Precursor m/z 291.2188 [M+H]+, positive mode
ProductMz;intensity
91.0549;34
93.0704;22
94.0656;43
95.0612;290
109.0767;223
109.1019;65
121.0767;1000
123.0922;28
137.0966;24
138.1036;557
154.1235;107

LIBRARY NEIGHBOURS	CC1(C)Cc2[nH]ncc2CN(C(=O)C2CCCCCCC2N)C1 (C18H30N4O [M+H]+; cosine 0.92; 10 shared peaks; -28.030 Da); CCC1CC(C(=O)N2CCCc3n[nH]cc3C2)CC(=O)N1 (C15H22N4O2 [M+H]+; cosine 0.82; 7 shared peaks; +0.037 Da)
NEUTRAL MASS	290.2107
FORMULA	C16H26N4O
FRAGMENTS	154.1235 C9H16NO+; 138.1036 C7H12N3+; 121.0767 C7H9N2+; 109.0767 C6H9N2+; 95.0612 C5H7N2+
SMILES	NC1CCCCCCC1C(=O)N1CCCc2n[nH]cc2C1
INSTRUMENT	Bruker timsTOF Pro 2
COLLISION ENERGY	40 eV
